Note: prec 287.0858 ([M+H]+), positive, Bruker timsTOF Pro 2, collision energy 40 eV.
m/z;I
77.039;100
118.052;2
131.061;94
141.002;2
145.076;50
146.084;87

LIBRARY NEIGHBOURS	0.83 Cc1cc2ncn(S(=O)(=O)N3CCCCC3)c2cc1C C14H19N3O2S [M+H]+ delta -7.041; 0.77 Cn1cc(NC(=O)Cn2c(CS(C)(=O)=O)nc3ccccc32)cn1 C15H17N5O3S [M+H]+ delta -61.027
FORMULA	C15H14N2O2S
SMILES	Cc1cc2ncn(S(=O)(=O)c3ccccc3)c2cc1C
